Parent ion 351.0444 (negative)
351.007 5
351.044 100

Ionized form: [M-H]-
Based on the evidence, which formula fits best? C18H12N2O4S
MS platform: Orbitrap ID-X
Energy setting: 20% (normalized)
